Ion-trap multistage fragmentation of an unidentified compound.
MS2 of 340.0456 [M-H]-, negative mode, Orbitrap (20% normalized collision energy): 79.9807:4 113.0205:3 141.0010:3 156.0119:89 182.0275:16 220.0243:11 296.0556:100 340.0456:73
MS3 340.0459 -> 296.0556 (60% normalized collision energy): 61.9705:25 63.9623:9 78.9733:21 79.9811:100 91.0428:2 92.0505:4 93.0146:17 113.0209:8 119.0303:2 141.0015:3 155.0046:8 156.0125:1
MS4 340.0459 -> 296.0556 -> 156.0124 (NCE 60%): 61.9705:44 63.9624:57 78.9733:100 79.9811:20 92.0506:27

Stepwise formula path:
C15H12F2NO4S- -(CO2)-> C14H12F2NO2S- -(C8H6F2)-> C6H6NO2S-
{"formula": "C15H13F2NO4S", "smiles": "O=S(=O)(NC(C)c1cc(F)ccc1F)c1cccc(C(=O)O)c1"}
